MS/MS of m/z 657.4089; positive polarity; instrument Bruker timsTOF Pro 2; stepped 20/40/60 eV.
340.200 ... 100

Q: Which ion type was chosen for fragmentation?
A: [2M+Na]+
Q: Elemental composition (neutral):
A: C18H27N3O2
Q: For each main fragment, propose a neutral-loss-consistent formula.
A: 340.200 C18H27N3NaO2+
